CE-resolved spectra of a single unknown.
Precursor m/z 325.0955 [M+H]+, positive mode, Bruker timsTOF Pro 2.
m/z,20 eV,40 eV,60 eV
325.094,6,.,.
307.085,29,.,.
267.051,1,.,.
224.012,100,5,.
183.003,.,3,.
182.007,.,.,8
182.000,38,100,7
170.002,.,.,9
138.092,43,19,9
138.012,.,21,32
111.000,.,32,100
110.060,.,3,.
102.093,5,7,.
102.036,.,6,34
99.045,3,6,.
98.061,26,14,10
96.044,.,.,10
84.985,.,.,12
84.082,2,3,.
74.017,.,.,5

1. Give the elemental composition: C15H17ClN2O4
2. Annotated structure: Clc1ccc2c(c1)oc(=O)n2CCC(=O)N(CCO)C1CC1
